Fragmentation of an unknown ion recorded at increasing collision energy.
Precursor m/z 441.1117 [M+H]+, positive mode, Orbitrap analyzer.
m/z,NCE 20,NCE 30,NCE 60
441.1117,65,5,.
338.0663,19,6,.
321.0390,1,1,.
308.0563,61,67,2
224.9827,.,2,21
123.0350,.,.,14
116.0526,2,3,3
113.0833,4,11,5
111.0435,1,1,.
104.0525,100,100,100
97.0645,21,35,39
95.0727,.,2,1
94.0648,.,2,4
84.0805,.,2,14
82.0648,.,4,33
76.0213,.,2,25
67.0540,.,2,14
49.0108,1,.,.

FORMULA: C17H23F3N2O4S2
SMILES: O=S(=O)(NCC1(N2CCSCC2)CCOCC1)c1ccccc1OC(F)(F)F
